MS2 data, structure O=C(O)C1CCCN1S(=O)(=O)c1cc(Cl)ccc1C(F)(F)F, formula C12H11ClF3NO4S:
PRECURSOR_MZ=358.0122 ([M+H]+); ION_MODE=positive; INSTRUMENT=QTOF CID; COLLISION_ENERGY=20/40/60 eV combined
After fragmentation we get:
mz = [178.9876,312.0071,242.9492,175.9837,147.9888,144.0195];
I = [100.0,63.3,13.7,7.2,3.3,3.2];
Collision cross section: 175.5
